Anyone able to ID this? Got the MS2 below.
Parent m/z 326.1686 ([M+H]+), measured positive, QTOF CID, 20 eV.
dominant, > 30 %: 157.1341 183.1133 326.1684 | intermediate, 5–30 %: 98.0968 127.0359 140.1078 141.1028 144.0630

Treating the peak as [M+H]+ leaves a neutral of 326.1686 - 1.0073 = 325.1613 Da.
Taking C16H21F2N3O2 from the 29 candidates at 10 ppm (+3.5 ppm error, RDBE 7).
Top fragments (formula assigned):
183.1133 C9H15N2O2+, loss of C7H7F2N
157.1341 C8H17N2O+, loss of C8H5F2NO
144.0630 C7H8F2N+, loss of C9H14N2O2
141.1028 C7H13N2O+, loss of C9H9F2NO
140.1078 C8H14NO+, loss of C8H8F2N2O
127.0359 C7H5F2+, loss of C9H17N3O2
98.0968 C6H12N+, loss of C10H10F2N2O2
Note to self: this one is CC(=O)N1CCC(CNC(=O)NCc2cc(F)ccc2F)CC1, C16H21F2N3O2.
